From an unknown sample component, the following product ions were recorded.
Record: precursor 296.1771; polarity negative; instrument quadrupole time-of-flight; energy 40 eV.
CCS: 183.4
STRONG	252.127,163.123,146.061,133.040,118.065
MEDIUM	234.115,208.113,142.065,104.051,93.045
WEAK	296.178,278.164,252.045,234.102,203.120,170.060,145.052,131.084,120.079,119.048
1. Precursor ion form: [M-H]-
2. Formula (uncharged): C18H23N3O
3. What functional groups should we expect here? amide; tertiary amine; benzene ring; pyridine
4. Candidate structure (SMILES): Cc1cc(CN(C)C)ccc1NC(=O)CCc1ccncc1
